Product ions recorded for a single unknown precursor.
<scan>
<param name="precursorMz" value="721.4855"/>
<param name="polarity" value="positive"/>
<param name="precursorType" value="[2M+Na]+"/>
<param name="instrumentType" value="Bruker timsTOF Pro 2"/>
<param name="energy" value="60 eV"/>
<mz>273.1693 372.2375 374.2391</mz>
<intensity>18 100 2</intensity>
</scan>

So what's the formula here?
C18H31N5O2
Annotated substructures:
amide; urea; piperidine; pyrazole
In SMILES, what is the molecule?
c1cn(C(C)C)nc1CNC(=O)C1CCCN(C(=O)NCC(C)C)C1
